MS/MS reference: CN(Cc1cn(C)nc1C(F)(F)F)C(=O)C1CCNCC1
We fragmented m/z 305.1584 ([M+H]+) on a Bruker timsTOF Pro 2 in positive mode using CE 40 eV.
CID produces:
- Big peaks [> 30 %]: 163.0485 [C6H6F3N2+]
- Mid-size peaks [5–30 %]: 84.0820 [C5H10N+],94.0661,112.0767 [C6H10NO+]
Ion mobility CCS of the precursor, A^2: 165.9
